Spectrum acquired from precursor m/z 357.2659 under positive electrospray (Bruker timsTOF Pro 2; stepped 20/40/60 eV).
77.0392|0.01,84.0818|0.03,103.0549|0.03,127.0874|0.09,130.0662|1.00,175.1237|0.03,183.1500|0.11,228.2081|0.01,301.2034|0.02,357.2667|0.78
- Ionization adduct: [M+H]+
- Which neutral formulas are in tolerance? C18H33FN4O2 (-0.4 ppm), C21H32N4O (+2.8 ppm), C16H32F4N4 (+6.5 ppm); 14 CHNOPSFCl formulas within 10 ppm
- So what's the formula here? C21H32N4O
- Assign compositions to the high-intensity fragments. 183.1500 C10H19N2O+, 130.0662 C9H8N+, 127.0874 C6H11N2O+
- Do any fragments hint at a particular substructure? 84.0818 = tetrahydropyridinium (piperidine type)
- Which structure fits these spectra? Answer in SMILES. N1(C(C)(C)C)CCC(NC(=O)N(CC)Cc2ccc3[nH]ccc3c2)CC1
